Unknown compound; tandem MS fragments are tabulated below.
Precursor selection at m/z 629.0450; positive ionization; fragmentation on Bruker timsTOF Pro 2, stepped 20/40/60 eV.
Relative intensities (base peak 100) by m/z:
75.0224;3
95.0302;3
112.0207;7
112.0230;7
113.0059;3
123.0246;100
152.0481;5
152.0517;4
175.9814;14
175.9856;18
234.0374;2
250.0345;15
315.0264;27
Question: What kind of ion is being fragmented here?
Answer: [2M+H]+
Question: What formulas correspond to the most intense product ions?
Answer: 123.0246 C7H4FO+
Question: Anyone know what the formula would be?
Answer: C12H11FN2O3S2
Question: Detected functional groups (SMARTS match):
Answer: amide; sulfonamide; benzene ring; thiophene; aryl fluoride
Question: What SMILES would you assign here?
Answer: O=S(N)(=O)c1ccc(CNC(=O)c2ccc(F)cc2)s1
